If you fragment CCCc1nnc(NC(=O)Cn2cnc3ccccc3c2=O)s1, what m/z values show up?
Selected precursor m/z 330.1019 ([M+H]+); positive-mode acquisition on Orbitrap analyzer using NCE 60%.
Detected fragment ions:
data <- data.frame(moz = c(75.0008, 92.0491, 102.0367, 120.0440, 127.0320, 129.0443, 130.0284, 131.0599, 132.0440, 144.0586, 147.0550, 156.0585, 159.0549, 177.0656, 187.0500),
  abundance = c(11, 2, 3, 10, 7, 100, 23, 7, 13, 29, 3, 3, 78, 26, 7))
